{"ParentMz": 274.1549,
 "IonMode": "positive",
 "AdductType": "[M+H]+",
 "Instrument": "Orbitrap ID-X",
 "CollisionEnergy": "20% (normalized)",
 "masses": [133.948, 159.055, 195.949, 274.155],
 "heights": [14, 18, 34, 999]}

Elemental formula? C15H19N3O2
Substructure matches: amide; benzene ring; morpholine; imidazole
Inferred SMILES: CCC1COCCN1C(=O)c1ccc2c(c1)ncn2C
